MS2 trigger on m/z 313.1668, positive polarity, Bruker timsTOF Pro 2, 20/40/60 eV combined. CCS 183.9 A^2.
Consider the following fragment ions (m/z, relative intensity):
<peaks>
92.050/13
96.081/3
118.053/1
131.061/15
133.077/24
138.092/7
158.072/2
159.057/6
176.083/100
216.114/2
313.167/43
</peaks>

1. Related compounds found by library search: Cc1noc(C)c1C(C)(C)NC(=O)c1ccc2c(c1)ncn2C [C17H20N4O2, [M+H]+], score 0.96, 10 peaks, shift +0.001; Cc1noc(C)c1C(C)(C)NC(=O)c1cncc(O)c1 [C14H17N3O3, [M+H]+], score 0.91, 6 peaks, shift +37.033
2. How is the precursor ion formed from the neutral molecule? [M+H-H2O]+
3. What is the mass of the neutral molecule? 330.1692
4. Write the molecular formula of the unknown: C17H22N4O3
5. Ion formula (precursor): C17H21N4O2+
6. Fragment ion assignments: 176.083 C9H10N3O+; 133.077 C8H9N2+; 131.061 C8H7N2+
7. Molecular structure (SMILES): c1(C(C)C)noc(C23CCCC2CN(C(=O)c2ocnc2C)C3)n1
